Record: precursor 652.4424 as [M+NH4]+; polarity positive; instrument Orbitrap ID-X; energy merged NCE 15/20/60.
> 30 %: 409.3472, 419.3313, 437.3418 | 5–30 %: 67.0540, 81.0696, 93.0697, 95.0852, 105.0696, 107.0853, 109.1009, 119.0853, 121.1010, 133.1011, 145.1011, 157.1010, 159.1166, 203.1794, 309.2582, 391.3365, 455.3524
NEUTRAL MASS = 634.4081
PRECURSOR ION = C36H62NO9+
FRAGMENTS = 437.3418 C30H45O2+; 419.3313 C30H43O+; 409.3472 C29H45O+; 391.3365 C29H43+; 119.0853 C9H11+; 109.1009 C8H13+; 95.0852 C7H11+; 81.0696 C6H9+
FORMULA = C36H58O9
RDBE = 8
CLASS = Cucurbitacins
NP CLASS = Terpenoids; Triterpenoids; Cucurbitane triterpenoids
GROUPS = aldehyde; alcohol; glycoside; steroid-type tetracycle
SMILES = CC(CC=CC(C)(C)O)C1CCC2(C)C3C(OC4OC(CO)C(O)C(O)C4O)C=C4C(CCC(O)C4(C)C)C3(C=O)CCC12C
NAME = Momordicoside L
MAIN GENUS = Momordica
